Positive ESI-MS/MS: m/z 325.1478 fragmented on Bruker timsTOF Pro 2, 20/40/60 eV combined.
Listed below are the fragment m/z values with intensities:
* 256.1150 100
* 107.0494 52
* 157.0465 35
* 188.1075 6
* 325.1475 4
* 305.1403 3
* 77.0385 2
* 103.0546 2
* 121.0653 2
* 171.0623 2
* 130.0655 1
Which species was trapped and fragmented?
[M+H]+
Candidate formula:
C15H18F2N4O2
Structure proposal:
CC(Cn1cncn1)NC(=O)CCc1ccc(OC(F)F)cc1
